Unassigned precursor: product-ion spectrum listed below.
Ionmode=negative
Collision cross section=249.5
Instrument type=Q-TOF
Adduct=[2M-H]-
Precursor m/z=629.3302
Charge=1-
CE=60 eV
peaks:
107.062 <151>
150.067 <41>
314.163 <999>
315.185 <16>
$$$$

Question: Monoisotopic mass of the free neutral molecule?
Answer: 315.1695
Question: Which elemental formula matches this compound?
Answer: C16H21N5O2
Question: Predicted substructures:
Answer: amide; pyrazole
Question: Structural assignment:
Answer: Cn1nccc1C1OCCC1CNC(=O)c1cc(C2CC2)[nH]n1
